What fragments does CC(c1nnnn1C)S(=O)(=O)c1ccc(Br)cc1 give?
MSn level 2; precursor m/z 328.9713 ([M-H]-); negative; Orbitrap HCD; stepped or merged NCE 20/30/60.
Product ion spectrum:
- major: 42.0093
- moderate: 78.9184 [Br-] 218.9120 [C6H4BrO2S-] 328.9708 [C10H10BrN4O2S-]
